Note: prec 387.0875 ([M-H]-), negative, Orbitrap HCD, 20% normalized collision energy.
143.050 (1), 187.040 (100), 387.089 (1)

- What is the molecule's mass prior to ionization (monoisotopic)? 388.0947
- Formula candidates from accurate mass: C23H16O6 (+0.2 ppm), C14H10F2N10O2 (-2.2 ppm), C8H21Cl2F3N8S (+2.2 ppm), C9H13F5N10S (-4.6 ppm), C13H18Cl2N8O2 (+4.6 ppm); 90 CHNOPSFCl formulas within 5 ppm
- Give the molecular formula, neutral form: C23H16O6
- Peak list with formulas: 187.040 C11H7O3-
- Chemical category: Benzenoids > Naphthalenes > Naphthalenecarboxylic acids and derivatives
- Which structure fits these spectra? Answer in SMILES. O=C(O)c1cc2ccccc2c(Cc2c(O)c(C(=O)O)cc3ccccc23)c1O
- Molecule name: Pamoic acid
